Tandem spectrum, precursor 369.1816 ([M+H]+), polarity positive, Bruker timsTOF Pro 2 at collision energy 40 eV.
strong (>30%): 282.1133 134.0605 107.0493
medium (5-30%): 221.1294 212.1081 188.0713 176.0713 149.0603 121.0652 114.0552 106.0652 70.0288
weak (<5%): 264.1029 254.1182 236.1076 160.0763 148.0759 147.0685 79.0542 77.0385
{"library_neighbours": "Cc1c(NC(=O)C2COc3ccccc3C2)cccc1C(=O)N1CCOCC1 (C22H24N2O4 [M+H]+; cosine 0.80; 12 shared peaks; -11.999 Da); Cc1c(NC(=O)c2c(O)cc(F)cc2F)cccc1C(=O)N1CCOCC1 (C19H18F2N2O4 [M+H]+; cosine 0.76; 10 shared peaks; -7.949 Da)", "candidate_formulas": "C21H24N2O4 (+1.9 ppm), C11H22F2N8O4 (+3.0 ppm), C13H28N4O6S (+3.7 ppm), C16H24F4N2O3 (+5.5 ppm); 69 CHNOPSFCl formulas within 10 ppm", "formula": "C21H24N2O4", "neutral_losses": "C4H9NO (morpholine) to 282.1133", "smiles": "Cc1c(NC(=O)CCc2ccccc2O)cccc1C(=O)N1CCOCC1"}
